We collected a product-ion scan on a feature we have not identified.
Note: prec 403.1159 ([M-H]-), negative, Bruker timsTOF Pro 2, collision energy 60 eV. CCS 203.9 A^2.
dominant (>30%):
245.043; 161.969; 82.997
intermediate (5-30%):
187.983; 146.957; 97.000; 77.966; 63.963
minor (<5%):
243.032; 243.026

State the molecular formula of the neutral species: C20H24N2O3S2. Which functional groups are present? amide; sulfonamide; benzene ring; piperidine; thiophene. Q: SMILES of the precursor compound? O=C(Cc1ccc2c(c1)CCC2)N1CCC(NS(=O)(=O)c2cccs2)CC1.
